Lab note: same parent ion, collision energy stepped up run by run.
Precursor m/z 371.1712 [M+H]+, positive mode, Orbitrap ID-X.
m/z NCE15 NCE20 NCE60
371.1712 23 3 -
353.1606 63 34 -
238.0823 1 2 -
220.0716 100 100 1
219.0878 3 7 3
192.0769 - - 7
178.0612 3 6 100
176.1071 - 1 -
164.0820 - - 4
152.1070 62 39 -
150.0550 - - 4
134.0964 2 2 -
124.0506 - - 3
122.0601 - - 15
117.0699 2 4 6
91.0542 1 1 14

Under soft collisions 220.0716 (C10H10N3O3+) leads; under hard collisions 178.0612 (C8H8N3O2+) leads.
Q: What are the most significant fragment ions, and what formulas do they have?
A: 353.1606 C19H21N4O3+; 220.0716 C10H10N3O3+; 178.0612 C8H8N3O2+; 152.1070 C9H14NO+; 91.0542 C7H7+
Q: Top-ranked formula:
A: C19H22N4O4
Q: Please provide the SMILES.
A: Cc1[nH]c2cc(=O)[nH]n2c(=O)c1CCC(=O)NC(CO)Cc1ccccc1
